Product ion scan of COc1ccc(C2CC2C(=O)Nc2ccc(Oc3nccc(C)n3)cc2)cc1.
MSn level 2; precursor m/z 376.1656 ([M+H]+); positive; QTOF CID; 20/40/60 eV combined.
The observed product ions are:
376.167 (100, C22H22N3O3+), 268.109 (10, C15H14N3O2+), 225.104 (5), 202.098 (10, C11H12N3O+), 200.083 (3, C11H10N3O+), 175.076 (15, C11H11O2+), 160.053 (26), 159.092 (5, C10H11N2+), 158.072 (5, C9H8N3+), 157.067 (7, C11H9O+), 147.081 (10, C10H11O+), 144.059 (4, C10H8O+), 142.042 (4), 132.059 (7, C9H8O+), 130.066 (6, C9H8N+), 115.055 (5, C9H7+), 91.055 (5, C7H7+)
